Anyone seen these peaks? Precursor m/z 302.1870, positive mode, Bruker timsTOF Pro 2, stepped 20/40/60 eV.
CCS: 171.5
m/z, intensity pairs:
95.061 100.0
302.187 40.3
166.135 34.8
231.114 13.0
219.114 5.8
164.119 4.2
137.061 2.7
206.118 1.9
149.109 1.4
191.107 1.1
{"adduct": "[M+H]+", "formula": "C17H23N3O2", "smiles": "C1c2ccc(OC)cc2OC(C)(C)CN1Cc1cn(C)cn1"}
